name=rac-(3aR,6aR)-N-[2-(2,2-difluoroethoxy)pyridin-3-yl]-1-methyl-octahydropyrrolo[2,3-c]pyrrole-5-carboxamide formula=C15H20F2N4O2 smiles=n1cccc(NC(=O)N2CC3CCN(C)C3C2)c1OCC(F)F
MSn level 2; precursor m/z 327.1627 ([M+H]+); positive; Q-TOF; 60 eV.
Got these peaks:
pk 67.054 20, pk 79.054 12, pk 81.057 16, pk 82.065 48, pk 84.080 15, pk 91.029 14, pk 92.037 13, pk 94.065 44, pk 95.073 30, pk 96.081 100, pk 97.089 60, pk 98.096 32, pk 99.055 26, pk 108.081 25, pk 110.097 59, pk 119.025 18, pk 127.124 20, pk 136.027 31, pk 137.035 16, pk 153.103 55
Ion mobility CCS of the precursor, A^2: 168.5
